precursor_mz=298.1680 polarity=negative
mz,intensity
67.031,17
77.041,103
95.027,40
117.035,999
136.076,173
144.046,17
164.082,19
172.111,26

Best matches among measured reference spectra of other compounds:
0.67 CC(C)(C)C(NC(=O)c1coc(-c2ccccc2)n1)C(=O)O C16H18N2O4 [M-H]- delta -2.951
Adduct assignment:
[M-H]-
Write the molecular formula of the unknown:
C16H21N5O
Fragmentation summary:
136.076 C8H10NO-, 117.035 C8H5O-, 77.041 C6H5-
Structure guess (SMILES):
CC1CCC(c2ccccc2)N(C(=O)CCc2nn[nH]n2)C1
Which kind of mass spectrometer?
Bruker timsTOF Pro 2
Which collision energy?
60 eV
CCS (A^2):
172.8
